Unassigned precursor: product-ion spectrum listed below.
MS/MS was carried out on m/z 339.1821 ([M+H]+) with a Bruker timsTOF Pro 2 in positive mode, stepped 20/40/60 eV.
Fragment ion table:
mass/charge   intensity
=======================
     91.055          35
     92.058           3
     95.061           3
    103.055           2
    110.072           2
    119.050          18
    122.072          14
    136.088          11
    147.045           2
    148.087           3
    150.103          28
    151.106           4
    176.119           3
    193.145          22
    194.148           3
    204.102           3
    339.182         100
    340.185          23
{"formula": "C19H22N4O2", "smiles": "Cc1ccc(N2CCCN(C(=O)C3Cc4ccccc4O3)CC2)nn1"}
